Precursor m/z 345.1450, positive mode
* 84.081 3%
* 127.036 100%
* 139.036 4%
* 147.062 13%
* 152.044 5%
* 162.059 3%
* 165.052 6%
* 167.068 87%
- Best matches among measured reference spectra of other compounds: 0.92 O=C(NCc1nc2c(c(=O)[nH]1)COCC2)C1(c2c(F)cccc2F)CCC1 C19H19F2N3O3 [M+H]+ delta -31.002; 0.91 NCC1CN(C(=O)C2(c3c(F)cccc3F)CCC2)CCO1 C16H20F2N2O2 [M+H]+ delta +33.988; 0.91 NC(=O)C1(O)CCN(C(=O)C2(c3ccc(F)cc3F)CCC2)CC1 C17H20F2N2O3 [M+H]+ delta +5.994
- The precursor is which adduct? [M+H]+
- exact_mass_neutral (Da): 344.1370
- Formulas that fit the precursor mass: C16H22F2N2O2S (+2.1 ppm), C15H24ClF3O3 (+3.2 ppm), C13H24Cl2F2N4 (+9.1 ppm); 73 CHNOPSFCl formulas within 10 ppm
- Write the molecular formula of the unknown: C16H22F2N2O2S
- Determine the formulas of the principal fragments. 167.068 C10H9F2+; 165.052 C10H7F2+; 127.036 C7H5F2+
- Neutral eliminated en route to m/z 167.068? C6H14N2O2S
- Give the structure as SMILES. CS(=O)(=O)N1CCC(NC(c2cc(F)ccc2F)C2CC2)CC1
- Instrument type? Bruker timsTOF Pro 2
- Which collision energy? 40 eV
- Collision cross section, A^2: 173.0
